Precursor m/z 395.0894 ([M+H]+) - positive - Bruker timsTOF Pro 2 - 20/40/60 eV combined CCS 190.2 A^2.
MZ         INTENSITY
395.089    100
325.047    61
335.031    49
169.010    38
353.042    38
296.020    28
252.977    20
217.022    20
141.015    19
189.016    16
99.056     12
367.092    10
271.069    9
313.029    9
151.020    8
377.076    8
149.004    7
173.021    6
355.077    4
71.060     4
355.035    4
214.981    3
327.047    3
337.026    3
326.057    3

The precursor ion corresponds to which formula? C15H18F3N2O5S+. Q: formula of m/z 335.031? C12H10F3N2O4S+. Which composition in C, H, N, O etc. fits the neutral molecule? C15H17F3N2O5S. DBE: 7. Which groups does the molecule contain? carboxylic acid, lactam, sulfonamide, benzene ring, piperazine, trifluoromethyl. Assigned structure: CC(C)N1CCN(S(=O)(=O)c2ccc(C(=O)O)c(C(F)(F)F)c2)CC1=O.
